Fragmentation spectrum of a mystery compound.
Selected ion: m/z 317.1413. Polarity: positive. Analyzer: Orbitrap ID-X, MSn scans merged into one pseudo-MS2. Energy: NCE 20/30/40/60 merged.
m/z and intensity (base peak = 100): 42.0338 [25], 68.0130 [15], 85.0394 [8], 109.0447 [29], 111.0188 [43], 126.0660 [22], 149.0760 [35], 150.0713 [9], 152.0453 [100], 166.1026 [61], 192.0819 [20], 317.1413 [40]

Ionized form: [M+H]+. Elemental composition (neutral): C16H17FN4O2. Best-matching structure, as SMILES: C1Cc2cccc(F)c2C(C)N1C(=O)Nc1cc(OC)ncn1.
